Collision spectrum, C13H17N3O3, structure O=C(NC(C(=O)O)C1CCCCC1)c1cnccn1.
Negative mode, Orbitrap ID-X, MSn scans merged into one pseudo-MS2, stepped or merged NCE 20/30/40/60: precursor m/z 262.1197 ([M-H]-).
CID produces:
79.030 52 C4H3N2-
95.025 2
190.135 7 C11H16N3-
218.130 100 C12H16N3O-
262.119 20 C13H16N3O3-
